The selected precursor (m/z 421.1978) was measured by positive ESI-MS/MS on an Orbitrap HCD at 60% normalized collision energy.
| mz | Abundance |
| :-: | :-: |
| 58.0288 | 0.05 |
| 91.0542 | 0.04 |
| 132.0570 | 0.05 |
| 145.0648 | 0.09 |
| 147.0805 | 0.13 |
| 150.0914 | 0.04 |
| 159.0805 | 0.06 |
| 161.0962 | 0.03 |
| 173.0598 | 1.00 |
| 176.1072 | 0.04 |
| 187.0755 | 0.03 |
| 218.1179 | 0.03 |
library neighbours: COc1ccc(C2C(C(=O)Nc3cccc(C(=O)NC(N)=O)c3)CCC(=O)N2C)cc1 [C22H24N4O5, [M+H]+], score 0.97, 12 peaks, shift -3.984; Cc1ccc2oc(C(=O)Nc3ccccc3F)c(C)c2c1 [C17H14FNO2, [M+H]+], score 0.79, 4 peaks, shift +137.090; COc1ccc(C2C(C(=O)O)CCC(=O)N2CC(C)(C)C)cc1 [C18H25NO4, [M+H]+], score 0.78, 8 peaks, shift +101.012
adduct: [M+H]+
formula: C22H24N6O3
diagnostic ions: 91.0542 = benzyl/tropylium
smiles: COc1ccc(C2C(C(=O)NCc3nnnn3-c3ccccc3)CCC(=O)N2C)cc1
